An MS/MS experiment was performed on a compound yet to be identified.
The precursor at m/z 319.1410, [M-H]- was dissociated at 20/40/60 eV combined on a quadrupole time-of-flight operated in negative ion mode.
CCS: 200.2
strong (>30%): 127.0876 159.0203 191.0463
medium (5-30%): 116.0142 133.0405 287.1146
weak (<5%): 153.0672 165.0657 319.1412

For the [M-H]- case the neutral comes to 319.1410 + 1.0073 = 320.1483 Da.
Candidate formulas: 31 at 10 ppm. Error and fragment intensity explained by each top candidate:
C15H20N4O4 -0.6 ppm, 100%
C11H16N10O2 +7.8 ppm, 100%
C13H17FN8O -8.3 ppm, 100%
C11H24N6OS2 +9.3 ppm, 93%
C11H16N10O2 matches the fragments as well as C15H20N4O4; still, the formula is C15H20N4O4 (-0.6 ppm, RDBE 8).
Fragment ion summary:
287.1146 C14H15N4O3-, loss of methanol (CH4O)
191.0463 C9H7N2O3-, loss of C6H12N2O
159.0203 C8H3N2O2-, loss of C7H16N2O2
133.0405 C7H5N2O-, loss of C8H14N2O3
127.0876 C6H11N2O-, loss of C9H8N2O3
116.0142 C7H2NO-, loss of C8H17N3O3
Annotation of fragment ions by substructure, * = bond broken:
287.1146 *C(=O)Cc1cccc(NC(=O)N2CCCC(C(N)=O)C2)n1
191.0463 *C(=O)Nc1cccc(CC(=O)OC)n1
159.0203 *C(=O)Cc1cccc(NC(*)=O)n1
127.0876 *N1CCCC(C(N)=O)C1
Note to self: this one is COC(=O)Cc1cccc(NC(=O)N2CCCC(C(N)=O)C2)n1, C15H20N4O4.
